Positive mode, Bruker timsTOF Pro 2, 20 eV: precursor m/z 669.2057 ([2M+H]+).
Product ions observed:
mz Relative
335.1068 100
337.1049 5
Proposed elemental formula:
C16H18N2O4S
